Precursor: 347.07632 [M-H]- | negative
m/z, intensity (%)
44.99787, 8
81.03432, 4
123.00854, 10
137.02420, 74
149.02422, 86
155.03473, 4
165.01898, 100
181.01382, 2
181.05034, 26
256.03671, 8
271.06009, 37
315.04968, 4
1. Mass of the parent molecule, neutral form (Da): 348.0845
2. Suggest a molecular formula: C17H16O8
3. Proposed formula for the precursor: C17H15O8-
4. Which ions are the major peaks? 271.06009 C15H11O5-; 181.05034 C9H9O4-; 165.01898 C8H5O4-; 149.02422 C8H5O3-; 137.02420 C7H5O3-
5. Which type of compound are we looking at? Benzenoids > Benzene and substituted derivatives > Diphenylethers
6. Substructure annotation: carboxylic acid; ester; phenol; methoxy; benzene ring
7. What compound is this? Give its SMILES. COC(=O)c1c(O)cc(C)cc1Oc1c(OC)cc(O)cc1C(=O)O
8. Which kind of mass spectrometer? Orbitrap ID-X
9. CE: NCE 20
